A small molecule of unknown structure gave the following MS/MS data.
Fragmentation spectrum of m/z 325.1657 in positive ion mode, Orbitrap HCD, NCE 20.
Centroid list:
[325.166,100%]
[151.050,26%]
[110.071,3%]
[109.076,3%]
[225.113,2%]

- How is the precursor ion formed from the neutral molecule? [M+H]+
- Neutral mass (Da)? 324.1586
- Give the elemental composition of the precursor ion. C18H21N4O2+
- Predicted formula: C18H20N4O2
- Rings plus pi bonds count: 11
- Which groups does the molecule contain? benzene ring; pyrazole; pyrimidine
- Propose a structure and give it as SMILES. CN(CC1COCCO1)c1cc(-c2ccccc2)nc2ccnn12
